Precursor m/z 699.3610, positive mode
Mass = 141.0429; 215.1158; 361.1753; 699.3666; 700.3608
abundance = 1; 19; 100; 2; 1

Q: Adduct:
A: [2M+Na]+
Q: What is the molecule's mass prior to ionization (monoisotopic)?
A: 338.1855
Q: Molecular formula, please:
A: C18H22N6O
Q: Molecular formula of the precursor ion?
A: C36H44N12NaO2+
Q: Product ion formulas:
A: 361.1753 C18H22N6NaO+, 215.1158 C11H16N2NaO+
Q: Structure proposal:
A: CC(NC(=O)N1CC2CC=CCC2C1)c1nnnn1-c1ccccc1
Q: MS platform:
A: Bruker timsTOF Pro 2
Q: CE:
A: 20/40/60 eV combined
Q: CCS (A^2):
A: 265.1
